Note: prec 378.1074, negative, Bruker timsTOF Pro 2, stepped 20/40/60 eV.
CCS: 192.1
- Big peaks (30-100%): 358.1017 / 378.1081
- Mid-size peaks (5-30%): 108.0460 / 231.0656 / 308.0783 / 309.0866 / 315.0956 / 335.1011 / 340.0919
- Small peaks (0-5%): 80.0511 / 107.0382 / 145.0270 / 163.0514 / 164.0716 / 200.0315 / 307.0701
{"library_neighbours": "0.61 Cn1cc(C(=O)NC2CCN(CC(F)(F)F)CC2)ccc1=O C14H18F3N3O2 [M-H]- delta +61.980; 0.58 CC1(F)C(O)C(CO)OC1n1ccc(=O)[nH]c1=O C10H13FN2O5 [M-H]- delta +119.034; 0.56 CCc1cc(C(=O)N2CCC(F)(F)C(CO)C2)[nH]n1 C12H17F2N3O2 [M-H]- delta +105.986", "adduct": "[M-H]-", "neutral_mass": "379.1144", "formula": "C18H16F3N3O3", "fragments": "358.1017 C18H14F2N3O3-; 335.1011 C17H14F3N2O2-; 315.0956 C17H13F2N2O2-; 309.0866 C15H12F3N2O2-; 108.0460 C6H6NO-", "name": "4-(2-hydroxy-6-methylpyridine-4-carbonyl)-3-[4-(trifluoromethyl)phenyl]piperazin-2-one", "smiles": "Cc1cc(C(=O)N2CCNC(=O)C2c2ccc(C(F)(F)F)cc2)cc(O)n1"}
